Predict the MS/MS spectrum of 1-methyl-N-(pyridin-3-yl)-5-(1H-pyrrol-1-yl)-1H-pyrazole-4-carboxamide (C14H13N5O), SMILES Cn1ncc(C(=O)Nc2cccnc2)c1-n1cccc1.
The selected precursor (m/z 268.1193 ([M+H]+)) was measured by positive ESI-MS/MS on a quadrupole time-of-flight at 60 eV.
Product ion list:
strong (>30%): 103.0425 92.0504 104.0497 119.0611 174.0672 [C9H8N3O+] 78.0340 [C5H4N+] 95.0609 [C5H7N2+] 105.0465 [C6H5N2+]
Ion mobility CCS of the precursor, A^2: 161.9
